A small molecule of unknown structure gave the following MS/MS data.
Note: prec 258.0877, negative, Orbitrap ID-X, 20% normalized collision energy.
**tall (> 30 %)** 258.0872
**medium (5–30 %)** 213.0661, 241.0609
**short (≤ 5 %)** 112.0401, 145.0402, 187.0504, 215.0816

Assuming [M-H]-, subtracting the adduct gives 258.0877 + 1.0073 = 259.0950 Da for the neutral.
There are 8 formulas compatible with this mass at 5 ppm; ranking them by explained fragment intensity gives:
C13H13N3O3 -2.8 ppm, 100%
C11H15F2N3S -1.9 ppm, 31%
C7H14N7O2P +1.2 ppm, 16%
C8H13F4N3O2 +2.3 ppm, 4%
m/z 213.0661 fits C12H9N2O2- from C13H13N3O3 but has no sub-formula in C11H15F2N3S.
Formula C13H13N3O3 matches the most product ion signal (-2.8 ppm, 9 rings plus double bonds).
So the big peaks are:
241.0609 C13H9N2O3-, loss of ammonia (H3N)
215.0816 C12H11N2O2-, loss of isocyanic acid (CHNO)
213.0661 C12H9N2O2-, loss of formamide (or NH3 + CO) (CH3NO)
Likely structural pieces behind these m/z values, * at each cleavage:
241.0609 *c1cccc2c1CN(C1CCC(=O)NC1=O)C2=O
Here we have Lenalidomide, C13H13N3O3, whose SMILES is Nc1cccc2c1CN(C1CCC(=O)NC1=O)C2=O.
